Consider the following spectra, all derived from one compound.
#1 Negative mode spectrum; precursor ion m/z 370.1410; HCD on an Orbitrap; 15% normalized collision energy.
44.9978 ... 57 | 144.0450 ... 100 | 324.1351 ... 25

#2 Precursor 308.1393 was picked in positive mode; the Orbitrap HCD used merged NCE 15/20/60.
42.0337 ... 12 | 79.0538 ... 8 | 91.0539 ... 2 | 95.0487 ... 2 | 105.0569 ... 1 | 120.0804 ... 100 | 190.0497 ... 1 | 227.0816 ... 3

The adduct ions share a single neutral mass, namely 325.1428 from 370.1410 as [M+HCOO]-, 325.1426 from 308.1393 as [M+H-H2O]+.
FORMULA: C18H19N3O3
FRAGMENTS: from the [M+HCOO]- precursor, 324.1351 C18H18N3O3-, 144.0450 C9H6NO-
SMILES: C(=O)(NCCC(O)c1cccn1C)c1cc(-c2ccccc2)on1
